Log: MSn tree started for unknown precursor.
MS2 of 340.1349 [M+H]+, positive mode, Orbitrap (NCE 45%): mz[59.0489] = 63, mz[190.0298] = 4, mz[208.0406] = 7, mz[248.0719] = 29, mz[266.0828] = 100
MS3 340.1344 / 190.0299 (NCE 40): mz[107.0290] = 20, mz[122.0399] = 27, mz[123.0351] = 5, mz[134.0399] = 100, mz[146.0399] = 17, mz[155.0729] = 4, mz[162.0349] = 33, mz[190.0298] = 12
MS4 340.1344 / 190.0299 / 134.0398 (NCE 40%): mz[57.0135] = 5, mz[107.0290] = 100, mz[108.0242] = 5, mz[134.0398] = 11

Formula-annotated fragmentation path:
C20H19FNO3+, minus C10H14O gives C10H5FNO2+, minus C2O2 gives C8H5FN+
1. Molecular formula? C20H18FNO3
2. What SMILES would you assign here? COCCn1cc(C(=O)c2ccc(C)cc2)c(=O)c2cc(F)ccc21
